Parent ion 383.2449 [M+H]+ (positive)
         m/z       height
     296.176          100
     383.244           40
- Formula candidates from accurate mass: C22H30N4O2 (+2.0 ppm), C19H34ClF3N2 (+3.6 ppm), C16H32F2N4O4 (-4.0 ppm), C21H34O6 (+5.5 ppm); 43 CHNOPSFCl formulas within 10 ppm
- what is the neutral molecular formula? C22H30N4O2
- Interpreted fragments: 296.176 C18H22N3O+
- Observed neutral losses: C4H9NO (morpholine) to 296.176
- Suggested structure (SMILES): Cc1ccccc1-n1ncc(C(=O)N2CCCCC2CN2CCOCC2)c1C
- Which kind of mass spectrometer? Bruker timsTOF Pro 2
- Collision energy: 20 eV
- Collision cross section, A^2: 197.7
